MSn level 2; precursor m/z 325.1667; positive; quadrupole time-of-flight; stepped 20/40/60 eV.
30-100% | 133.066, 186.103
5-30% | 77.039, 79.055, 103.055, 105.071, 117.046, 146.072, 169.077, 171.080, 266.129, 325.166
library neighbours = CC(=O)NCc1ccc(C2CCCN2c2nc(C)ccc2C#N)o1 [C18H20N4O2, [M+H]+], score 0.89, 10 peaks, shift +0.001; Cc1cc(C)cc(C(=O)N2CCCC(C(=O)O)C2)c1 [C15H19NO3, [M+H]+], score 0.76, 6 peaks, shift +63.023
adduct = [M+H]+
formula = C18H20N4O2
fragments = 186.103 C11H12N3+; 133.066 C9H9O+; 105.071 C8H9+
rdbe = 11
smiles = CC(=O)NCc1ccc(C2CCCN2c2nccc(C)c2C#N)o1
name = N-({5-[1-(3-cyano-4-methylpyridin-2-yl)pyrrolidin-2-yl]furan-2-yl}methyl)acetamide
